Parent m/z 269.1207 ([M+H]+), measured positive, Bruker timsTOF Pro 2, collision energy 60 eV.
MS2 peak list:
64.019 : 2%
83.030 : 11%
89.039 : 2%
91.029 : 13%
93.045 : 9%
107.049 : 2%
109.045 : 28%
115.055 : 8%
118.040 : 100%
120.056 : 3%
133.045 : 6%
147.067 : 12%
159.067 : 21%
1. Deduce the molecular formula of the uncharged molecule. C15H13FN4
2. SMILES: c1cccc(C2CN(c3ncnc4[nH]ccc34)C2)c1F
